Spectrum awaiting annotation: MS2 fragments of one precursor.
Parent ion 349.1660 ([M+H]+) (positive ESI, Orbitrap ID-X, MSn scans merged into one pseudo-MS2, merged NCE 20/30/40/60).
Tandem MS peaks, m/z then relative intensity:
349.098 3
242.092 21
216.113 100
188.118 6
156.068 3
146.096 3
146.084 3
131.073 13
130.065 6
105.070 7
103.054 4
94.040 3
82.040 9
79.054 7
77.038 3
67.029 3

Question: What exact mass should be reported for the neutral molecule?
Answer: 348.1586
Question: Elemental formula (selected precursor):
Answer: C20H21N4O2+
Question: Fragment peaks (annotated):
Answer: 242.092 C13H12N3O2+; 216.113 C12H14N3O+; 105.070 C8H9+; 82.040 C3H4N3+; 79.054 C6H7+
Question: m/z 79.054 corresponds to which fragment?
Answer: C6H7+
Question: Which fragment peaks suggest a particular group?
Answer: 77.038 = phenyl
Question: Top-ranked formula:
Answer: C20H20N4O2
Question: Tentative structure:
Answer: Cc1cccc(NC(=O)Nc2nccn(-c3cc(C)cc(C)c3)c2=O)c1
